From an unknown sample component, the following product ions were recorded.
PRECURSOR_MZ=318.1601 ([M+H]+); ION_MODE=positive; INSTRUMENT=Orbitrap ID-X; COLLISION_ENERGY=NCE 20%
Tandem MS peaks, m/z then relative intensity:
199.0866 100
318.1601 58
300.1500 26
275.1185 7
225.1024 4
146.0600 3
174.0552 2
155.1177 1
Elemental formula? C20H19N3O
Best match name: 2-[(4-phenyl-1-piperazinyl)carbonyl]quinoline
Proposed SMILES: O=C(c1ccc2ccccc2n1)N1CCN(c2ccccc2)CC1
